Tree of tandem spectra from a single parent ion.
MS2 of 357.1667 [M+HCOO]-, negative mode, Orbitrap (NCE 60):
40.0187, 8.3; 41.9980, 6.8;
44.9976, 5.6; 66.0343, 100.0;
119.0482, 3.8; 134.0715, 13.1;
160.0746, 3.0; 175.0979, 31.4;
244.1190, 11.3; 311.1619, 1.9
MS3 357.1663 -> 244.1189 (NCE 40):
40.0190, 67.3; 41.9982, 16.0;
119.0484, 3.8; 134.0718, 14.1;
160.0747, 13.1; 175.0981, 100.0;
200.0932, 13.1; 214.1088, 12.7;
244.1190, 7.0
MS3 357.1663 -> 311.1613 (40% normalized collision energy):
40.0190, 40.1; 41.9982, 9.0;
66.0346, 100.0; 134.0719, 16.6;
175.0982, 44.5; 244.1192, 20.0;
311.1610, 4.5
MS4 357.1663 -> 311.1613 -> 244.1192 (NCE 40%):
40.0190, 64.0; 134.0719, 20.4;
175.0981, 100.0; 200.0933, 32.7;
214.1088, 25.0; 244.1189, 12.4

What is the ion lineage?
C17H21N6O3- -(C5H7NO2)-> C12H14N5O-
C17H21N6O3- -(CH2O2)-> C16H19N6O- -(C4H5N)-> C12H14N5O-
Formula: C16H20N6O
Smiles: n1(CCNC(=O)c2cc(-c3c(C)nn(C)c3C)n[nH]2)cccc1
